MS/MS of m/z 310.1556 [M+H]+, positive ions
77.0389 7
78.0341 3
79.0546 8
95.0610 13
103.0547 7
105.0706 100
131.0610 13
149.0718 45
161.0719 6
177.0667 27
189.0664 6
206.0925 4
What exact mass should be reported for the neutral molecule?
309.1477
Best-fit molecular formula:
C18H19N3O2
Main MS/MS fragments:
177.0667 C9H9N2O2+, 149.0718 C8H9N2O+, 131.0610 C8H7N2+, 105.0706 C8H9+, 95.0610 C5H7N2+
Identified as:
5-oxo-1-(1-phenylethyl)-N-(pyridin-2-yl)pyrrolidine-3-carboxamide
Compound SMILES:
CC(c1ccccc1)N1CC(C(=O)Nc2ccccn2)CC1=O
Instrument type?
Bruker timsTOF Pro 2
Which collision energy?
40 eV
Collision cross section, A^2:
169.5
